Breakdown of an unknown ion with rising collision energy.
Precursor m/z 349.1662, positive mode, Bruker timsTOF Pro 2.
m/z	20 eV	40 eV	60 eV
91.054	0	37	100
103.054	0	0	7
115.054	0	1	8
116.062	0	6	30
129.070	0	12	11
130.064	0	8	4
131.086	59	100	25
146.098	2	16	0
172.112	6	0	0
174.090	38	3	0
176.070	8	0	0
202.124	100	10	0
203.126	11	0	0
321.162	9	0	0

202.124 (C13H16NO+) dominates at low energy and 91.054 (C7H7+) at high energy.
Adduct	[M+H]+
Fragments	202.124 C13H16NO+, 174.090 C11H12NO+, 146.098 C10H12N+, 131.086 C10H11+, 129.070 C10H9+, 116.062 C9H8+, 91.054 C7H7+
Formula	C20H20N4O2
Name	3-[3-(1-methyl-1,2,3,4-tetrahydroisoquinolin-2-yl)-3-oxopropyl]-3,4-dihydro-1,2,3-benzotriazin-4-one
Smiles	CC1c2ccccc2CCN1C(=O)CCn1nnc2ccccc2c1=O
